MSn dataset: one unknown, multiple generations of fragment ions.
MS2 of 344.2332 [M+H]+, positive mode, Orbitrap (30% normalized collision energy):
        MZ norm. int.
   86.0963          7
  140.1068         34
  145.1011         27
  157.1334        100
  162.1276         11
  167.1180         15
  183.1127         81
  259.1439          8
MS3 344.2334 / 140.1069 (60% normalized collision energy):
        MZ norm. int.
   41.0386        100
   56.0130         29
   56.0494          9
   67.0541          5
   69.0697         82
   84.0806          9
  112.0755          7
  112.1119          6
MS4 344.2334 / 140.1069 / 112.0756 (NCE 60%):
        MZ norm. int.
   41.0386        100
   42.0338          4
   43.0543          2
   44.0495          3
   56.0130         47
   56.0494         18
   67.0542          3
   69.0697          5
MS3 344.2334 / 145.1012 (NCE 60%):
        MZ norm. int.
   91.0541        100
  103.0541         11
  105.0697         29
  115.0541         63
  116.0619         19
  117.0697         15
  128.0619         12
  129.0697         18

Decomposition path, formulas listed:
C20H30N3O2+, minus C12H16N2O gives C8H14NO+, minus C2H4 gives C6H10NO+
C20H30N3O2+, minus C9H17N3O2 gives C11H13+
Composition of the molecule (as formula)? C20H29N3O2. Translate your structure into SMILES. O=C(NCCC(=O)N1CCCCC1)NCC1CCCc2ccccc21.
